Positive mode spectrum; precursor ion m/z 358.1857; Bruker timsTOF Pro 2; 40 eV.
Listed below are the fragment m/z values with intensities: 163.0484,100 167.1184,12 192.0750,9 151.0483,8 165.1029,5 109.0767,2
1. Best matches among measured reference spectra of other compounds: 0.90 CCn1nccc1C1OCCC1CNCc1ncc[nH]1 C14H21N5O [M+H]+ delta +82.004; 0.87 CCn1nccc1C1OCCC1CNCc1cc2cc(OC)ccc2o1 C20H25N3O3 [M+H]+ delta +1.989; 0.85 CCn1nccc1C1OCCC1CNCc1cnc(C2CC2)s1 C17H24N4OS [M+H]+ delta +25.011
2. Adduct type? [M+H]+
3. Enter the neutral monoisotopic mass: 357.1776
4. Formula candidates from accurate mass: C13H32ClN5S2 (-1.0 ppm), C16H22F3N5O (+2.2 ppm), C16H27F4NOS (+9.7 ppm); 45 CHNOPSFCl formulas within 10 ppm
5. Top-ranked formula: C16H22F3N5O
6. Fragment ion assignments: 192.0750 C7H9F3N3+; 167.1184 C9H15N2O+; 163.0484 C6H6F3N2+
7. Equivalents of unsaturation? 7
8. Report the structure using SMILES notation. C1COC(c2ccnn2CC)C1CNCc1nccn1CC(F)(F)F
